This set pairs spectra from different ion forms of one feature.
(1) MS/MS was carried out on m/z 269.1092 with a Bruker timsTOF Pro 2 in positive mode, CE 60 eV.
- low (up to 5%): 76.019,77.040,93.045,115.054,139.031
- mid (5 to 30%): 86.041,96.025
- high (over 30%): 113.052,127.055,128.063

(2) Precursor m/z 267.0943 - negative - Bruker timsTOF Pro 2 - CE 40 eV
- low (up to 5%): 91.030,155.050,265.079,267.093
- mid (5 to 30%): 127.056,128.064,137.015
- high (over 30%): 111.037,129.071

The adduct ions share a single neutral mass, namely 268.1019 from 269.1092 as [M+H]+; 268.1016 from 267.0943 as [M-H]-.
1. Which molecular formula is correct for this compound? C16H13FN2O
2. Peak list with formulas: from the [M+H]+ precursor, 139.031 C6H4FN2O+, 113.052 C5H6FN2+, 96.025 C5H3FN+
3. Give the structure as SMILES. O=C(Nc1cncc(F)c1)C1C2Cc3ccccc3C21
